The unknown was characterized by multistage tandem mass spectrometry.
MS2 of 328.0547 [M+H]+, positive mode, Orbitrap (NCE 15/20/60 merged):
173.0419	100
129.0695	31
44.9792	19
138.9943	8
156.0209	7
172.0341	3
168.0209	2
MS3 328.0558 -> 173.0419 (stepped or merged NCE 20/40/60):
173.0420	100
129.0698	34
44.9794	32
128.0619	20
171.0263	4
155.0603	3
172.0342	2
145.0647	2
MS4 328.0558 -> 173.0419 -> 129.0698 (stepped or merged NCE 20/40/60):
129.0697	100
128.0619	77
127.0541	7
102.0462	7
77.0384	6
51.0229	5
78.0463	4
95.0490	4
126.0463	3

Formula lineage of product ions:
C18H15ClNOS+ -(C7H6ClNO)-> C11H9S+ -(CS)-> C10H9+
1. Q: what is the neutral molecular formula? C18H14ClNOS
2. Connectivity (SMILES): c1ccc(C(=O)NCc2ccccc2-c2ccsc2)cc1Cl
